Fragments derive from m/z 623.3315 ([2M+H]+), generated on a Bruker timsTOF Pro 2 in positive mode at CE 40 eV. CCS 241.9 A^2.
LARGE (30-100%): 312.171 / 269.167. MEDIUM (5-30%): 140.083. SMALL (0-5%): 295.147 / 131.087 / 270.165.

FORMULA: C18H21N3O2
GROUPS: amide, benzene ring
SMILES: Cn1cc(NC(=O)CC2CCCc3ccccc32)cc1C(N)=O
